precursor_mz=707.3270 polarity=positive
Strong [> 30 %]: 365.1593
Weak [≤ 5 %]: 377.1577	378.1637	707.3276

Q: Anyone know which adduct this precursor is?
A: [2M+Na]+
Q: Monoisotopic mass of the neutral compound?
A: 342.1692
Q: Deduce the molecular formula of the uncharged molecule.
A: C18H22N4O3
Q: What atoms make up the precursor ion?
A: C36H44N8NaO6+
Q: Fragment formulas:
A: 365.1593 C18H22N4NaO3+
Q: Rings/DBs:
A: 10
Q: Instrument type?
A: Bruker timsTOF Pro 2
Q: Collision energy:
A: 20 eV
Q: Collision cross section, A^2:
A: 254.7
